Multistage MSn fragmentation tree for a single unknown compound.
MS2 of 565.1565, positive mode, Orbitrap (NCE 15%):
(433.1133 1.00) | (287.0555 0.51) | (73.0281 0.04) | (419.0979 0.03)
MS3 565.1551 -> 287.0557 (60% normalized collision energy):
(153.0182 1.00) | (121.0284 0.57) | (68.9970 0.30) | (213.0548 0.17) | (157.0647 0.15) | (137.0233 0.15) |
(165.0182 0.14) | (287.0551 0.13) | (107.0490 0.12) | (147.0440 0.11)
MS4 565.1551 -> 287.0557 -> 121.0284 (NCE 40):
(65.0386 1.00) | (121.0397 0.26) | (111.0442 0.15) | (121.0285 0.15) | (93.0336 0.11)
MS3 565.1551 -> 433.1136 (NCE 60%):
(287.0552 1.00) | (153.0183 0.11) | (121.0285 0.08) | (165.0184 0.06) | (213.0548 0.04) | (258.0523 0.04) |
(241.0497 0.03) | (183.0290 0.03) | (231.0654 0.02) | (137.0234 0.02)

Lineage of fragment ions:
C26H29O14+ -(C11H18O8)-> C15H11O6+
C26H29O14+ -(C5H8O4)-> C21H21O10+
Adduct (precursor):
[M+H]+
Which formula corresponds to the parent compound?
C26H28O14
Identify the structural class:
Flavonoids / Flavonoid glycosides
Molecular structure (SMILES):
O=c1c(OC2OCC(O)C(O)C2O)c(-c2ccc(O)cc2)oc2cc(OC3OC(C)C(O)C(O)C3O)cc(O)c12
Best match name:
Kaenpferol 3-xyloside 7-rhamnoside
